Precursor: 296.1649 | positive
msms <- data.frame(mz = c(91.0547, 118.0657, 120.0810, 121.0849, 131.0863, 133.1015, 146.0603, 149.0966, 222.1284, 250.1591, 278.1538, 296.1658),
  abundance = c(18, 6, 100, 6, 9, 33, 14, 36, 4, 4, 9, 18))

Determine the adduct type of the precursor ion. [M+H-CH3OH]+
Formula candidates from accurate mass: C20H25NO3 (+1.2 ppm), C13H31ClN3O2P (-1.2 ppm), C13H30FN3OS2 (+7.4 ppm); 28 CHNOPSFCl formulas within 10 ppm
What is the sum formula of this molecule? C20H25NO3
MS2 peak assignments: 149.0966 C10H13O+, 133.1015 C10H13+, 120.0810 C8H10N+
Connectivity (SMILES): COC(CNC(=O)C(C)(O)C(C)c1ccccc1)c1ccccc1
Which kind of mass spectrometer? Bruker timsTOF Pro 2
CE: 20 eV
Collision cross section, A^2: 179.8
